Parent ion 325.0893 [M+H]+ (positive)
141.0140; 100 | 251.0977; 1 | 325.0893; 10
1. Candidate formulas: C17H10F2N4O (-0.8 ppm), C12H10F6N4 (+3.3 ppm), C9H17N4O7P (-4.5 ppm); 42 CHNOPSFCl formulas within 5 ppm
2. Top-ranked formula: C17H10F2N4O
3. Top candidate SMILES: Fc1ccc(F)c(-c2nc(-c3cccc(-c4ccn[nH]4)c3)no2)c1
4. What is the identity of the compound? 5-(2,5-DIFLUOROPHENYL)-3-[3-(1H-PYRAZOL-5-YL)PHENYL]-1,2,4-OXADIAZOLE
5. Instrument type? Orbitrap ID-X
6. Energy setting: NCE 30
